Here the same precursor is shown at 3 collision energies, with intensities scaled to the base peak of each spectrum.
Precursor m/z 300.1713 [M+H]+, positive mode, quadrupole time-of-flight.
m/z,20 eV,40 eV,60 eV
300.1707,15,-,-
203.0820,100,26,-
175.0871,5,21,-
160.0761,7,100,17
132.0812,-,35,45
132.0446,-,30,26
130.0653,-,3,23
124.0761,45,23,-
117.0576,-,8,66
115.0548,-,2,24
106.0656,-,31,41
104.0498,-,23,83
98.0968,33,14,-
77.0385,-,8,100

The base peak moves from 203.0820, C11H11N2O2+, at the lowest energy to 77.0385, C6H5+, at the highest.
- Main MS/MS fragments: 203.0820 C11H11N2O2+; 175.0871 C10H11N2O+; 160.0761 C10H10NO+; 132.0812 C9H10N+; 132.0446 C8H6NO+; 130.0653 C9H8N+; 124.0761 C7H10NO+; 117.0576 C8H7N+
- Neutral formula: C17H21N3O2
- Proposed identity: 1-(2-oxo-1-phenylpyrrolidin-3-yl)-3,3-bis(prop-2-en-1-yl)urea
- Proposed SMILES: C=CCN(CC=C)C(=O)NC1CCN(c2ccccc2)C1=O
